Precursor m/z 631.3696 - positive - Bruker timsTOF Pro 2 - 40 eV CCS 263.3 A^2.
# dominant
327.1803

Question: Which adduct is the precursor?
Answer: [2M+Na]+
Question: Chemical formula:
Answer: C16H24N4O2
